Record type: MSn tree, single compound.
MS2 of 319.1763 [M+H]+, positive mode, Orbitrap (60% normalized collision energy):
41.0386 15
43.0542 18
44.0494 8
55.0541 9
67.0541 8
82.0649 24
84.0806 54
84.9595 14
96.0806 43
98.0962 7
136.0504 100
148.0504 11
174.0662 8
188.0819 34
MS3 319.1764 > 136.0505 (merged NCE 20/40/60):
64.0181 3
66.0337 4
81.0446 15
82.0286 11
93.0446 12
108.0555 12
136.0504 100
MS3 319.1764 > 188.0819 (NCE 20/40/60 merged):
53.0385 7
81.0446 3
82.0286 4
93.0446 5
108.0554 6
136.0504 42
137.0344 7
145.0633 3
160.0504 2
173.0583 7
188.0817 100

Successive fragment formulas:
C16H23N4O3+ -(C10H17NO2)-> C6H6N3O+
C16H23N4O3+ -(C6H13NO2)-> C10H10N3O+
Which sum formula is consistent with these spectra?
C16H22N4O3
Translate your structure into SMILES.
CCCOCC(=O)N1CCC(n2c(=O)[nH]c3cccnc32)CC1
